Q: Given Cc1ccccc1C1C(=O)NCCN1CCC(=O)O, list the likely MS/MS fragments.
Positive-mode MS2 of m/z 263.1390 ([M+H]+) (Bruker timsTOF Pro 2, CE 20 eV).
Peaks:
strong (>30%): 192.102 235.145
medium (5-30%): 105.070 131.082 171.077 203.118 263.140
weak (<5%): 71.061 113.071 116.071 174.092 245.129
